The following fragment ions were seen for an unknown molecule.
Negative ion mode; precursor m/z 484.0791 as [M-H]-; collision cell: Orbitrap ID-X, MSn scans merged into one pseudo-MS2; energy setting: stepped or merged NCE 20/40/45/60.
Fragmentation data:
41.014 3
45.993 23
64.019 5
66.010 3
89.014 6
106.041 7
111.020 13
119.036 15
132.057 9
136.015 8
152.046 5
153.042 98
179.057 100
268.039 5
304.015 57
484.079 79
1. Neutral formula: C20H17Cl2N9O2
2. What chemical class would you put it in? Pyrimidines and pyrimidine derivatives
3. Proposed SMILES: Nc1nc(NCCNc2ncc(-n3ccnc3)c(-c3ccc(Cl)cc3Cl)n2)ccc1[N+](=O)[O-]
